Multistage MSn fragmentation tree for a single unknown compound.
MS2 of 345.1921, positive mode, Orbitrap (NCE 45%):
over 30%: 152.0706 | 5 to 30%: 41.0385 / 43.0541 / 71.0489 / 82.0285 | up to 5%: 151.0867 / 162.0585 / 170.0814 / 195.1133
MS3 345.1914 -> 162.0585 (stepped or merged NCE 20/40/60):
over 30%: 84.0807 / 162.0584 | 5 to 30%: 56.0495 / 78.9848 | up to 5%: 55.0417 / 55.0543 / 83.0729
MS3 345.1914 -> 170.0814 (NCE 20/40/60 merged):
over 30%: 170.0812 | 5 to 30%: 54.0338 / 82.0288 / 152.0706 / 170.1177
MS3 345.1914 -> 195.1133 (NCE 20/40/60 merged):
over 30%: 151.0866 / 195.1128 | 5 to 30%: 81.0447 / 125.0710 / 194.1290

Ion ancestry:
C18H25N4O3+ -(C8H10N2O)-> C10H15N2O2+
ADDUCT: [M+H]+
FORMULA: C18H24N4O3
SMILES: COc1ccnc(N2CCN(C(=O)c3c(C)noc3C(C)C)CC2)c1
